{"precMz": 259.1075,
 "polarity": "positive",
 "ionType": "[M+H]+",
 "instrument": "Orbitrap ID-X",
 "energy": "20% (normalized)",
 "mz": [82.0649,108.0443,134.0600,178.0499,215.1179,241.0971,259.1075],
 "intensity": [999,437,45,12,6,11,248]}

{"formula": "C14H14N2O3", "smiles": "c1cc(C(=O)Nc2ccc(C(=O)O)c(C)c2)n(C)c1", "name": "2-methyl-4-(1-methyl-1H-pyrrole-2-amido)benzoic acid"}
